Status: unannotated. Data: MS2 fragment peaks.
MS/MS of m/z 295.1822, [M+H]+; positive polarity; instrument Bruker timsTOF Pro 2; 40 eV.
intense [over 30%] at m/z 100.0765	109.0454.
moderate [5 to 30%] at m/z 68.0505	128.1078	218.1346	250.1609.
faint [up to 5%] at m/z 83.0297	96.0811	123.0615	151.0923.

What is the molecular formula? C16H23FN2O2. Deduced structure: COC1CC(C(N)=O)N(C(C)CCc2cccc(F)c2)C1. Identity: (2S,4S)-1-[4-(3-fluorophenyl)butan-2-yl]-4-methoxypyrrolidine-2-carboxamide.
